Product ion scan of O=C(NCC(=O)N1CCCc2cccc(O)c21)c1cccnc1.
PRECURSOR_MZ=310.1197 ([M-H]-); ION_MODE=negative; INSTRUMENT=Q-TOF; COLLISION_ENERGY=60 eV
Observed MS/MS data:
{161.0366, 3},
{148.0770, 69},
{146.0613, 6},
{144.0459, 6},
{132.0455, 6},
{120.0456, 100},
{117.0457, 24},
{78.0350, 4}
